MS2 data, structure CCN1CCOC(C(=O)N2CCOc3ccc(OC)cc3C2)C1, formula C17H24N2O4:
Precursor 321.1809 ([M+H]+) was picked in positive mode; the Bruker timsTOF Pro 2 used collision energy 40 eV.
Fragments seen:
[
1) 72.0813 2 (C4H10N+)
2) 84.0813 24 (C5H10N+)
3) 85.0528 4 (C4H7NO+)
4) 86.0969 7 (C5H12N+)
5) 98.0604 3 (C5H8NO+)
6) 100.0763 12 (C5H10NO+)
7) 112.0759 4 (C6H10NO+)
8) 114.0556 3 (C5H8NO2+)
9) 114.0917 100 (C6H12NO+)
10) 137.0600 4 (C8H9O2+)
11) 185.1287 8 (C9H17N2O2+)
]
